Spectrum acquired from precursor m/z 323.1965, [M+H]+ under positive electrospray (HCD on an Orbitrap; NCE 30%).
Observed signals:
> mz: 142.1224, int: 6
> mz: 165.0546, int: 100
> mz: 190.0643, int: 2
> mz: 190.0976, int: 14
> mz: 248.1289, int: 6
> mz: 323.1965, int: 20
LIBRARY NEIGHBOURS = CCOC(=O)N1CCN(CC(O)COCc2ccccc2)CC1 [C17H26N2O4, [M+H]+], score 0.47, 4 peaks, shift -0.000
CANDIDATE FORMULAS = C17H26N2O4 (-0.1 ppm), C15H28F2N2OS (+0.6 ppm), C14H27FN2O5 (-3.7 ppm), C10H23F5N6 (-3.8 ppm); 11 CHNOPSFCl formulas within 5 ppm
FORMULA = C17H26N2O4
FRAGMENTS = 248.1289 C14H18NO3+; 165.0546 C9H9O3+; 142.1224 C8H16NO+
SMILES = C1CN(CCOC)CCC1NC(=O)c1ccc(OC)cc1OC
